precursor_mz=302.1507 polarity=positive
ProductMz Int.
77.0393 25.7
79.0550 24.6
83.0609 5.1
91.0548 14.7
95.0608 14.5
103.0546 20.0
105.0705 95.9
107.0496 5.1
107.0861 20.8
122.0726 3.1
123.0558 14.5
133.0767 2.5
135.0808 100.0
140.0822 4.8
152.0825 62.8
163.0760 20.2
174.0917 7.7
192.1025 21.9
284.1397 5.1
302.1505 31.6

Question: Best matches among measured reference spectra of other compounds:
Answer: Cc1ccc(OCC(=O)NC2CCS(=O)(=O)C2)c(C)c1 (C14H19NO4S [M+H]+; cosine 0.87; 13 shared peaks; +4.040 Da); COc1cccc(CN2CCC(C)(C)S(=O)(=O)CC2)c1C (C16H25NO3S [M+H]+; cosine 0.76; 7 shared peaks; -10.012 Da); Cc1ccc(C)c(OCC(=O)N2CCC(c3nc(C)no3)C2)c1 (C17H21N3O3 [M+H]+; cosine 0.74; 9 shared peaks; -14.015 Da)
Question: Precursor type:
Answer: [M+H]+
Question: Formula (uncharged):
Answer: C16H19N3O3
Question: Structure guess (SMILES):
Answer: c1cc(OCC(=O)NCc2nc(C3CC3)no2)cc(C)c1C
Question: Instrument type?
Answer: Bruker timsTOF Pro 2
Question: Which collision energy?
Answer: stepped 20/40/60 eV
Question: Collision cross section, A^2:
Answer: 177.4
